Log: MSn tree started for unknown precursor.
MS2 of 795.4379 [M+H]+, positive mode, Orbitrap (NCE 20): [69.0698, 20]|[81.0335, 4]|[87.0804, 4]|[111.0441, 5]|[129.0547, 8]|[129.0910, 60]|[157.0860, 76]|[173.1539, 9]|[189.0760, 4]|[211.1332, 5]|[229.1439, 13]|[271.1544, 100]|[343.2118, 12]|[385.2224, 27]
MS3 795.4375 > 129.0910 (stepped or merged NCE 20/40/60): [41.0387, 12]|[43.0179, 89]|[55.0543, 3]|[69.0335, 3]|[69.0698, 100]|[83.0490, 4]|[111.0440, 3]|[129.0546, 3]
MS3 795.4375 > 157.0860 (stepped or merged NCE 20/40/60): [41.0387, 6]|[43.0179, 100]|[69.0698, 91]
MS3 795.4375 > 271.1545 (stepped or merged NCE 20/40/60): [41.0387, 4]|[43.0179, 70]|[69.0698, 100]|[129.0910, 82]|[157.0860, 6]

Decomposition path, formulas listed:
C38H67O17+ -(C31H54O15)-> C7H13O2+
C38H67O17+ -(C30H54O14)-> C8H13O3+
C38H67O17+ -(C24H44O12)-> C14H23O5+
1. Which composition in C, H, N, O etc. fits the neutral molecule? C38H66O17
2. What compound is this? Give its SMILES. CCC(C)C(OC(C)=O)C(=O)OC(C(=O)OC(C(=O)OC(C(=O)OC(C(=O)OCC(O)C(O)C(O)C(O)CO)C(C)CC)C(C)CC)C(C)CC)C(C)CC
